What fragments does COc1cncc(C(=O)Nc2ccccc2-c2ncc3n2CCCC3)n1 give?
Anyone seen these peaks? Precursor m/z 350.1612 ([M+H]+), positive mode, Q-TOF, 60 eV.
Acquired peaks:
79.029 : 15; 82.029 : 8; 96.081 : 7; 109.040 : 65; 145.040 : 14
172.087 : 21; 198.067 : 100; 212.082 : 10; 212.119 : 9; 220.074 : 10
221.082 : 11; 233.082 : 7; 234.090 : 10; 240.113 : 51; 246.078 : 14
247.087 : 10; 261.105 : 11; 262.119 : 19; 289.106 : 8; 290.104 : 7
